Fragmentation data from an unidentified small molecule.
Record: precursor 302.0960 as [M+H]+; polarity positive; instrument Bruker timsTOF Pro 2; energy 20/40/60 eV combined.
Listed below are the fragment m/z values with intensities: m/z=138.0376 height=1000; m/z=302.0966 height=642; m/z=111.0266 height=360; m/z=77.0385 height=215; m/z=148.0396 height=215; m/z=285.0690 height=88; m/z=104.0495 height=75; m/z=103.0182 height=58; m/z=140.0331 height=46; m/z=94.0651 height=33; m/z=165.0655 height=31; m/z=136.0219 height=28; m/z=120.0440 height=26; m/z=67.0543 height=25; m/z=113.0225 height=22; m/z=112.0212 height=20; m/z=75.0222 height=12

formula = C15H15N3O2S
smiles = NC(=O)c1ccc(C(=O)NC2CCc3ncsc3C2)cc1
name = N1-[(6S)-4,5,6,7-tetrahydro-1,3-benzothiazol-6-yl]benzene-1,4-dicarboxamide
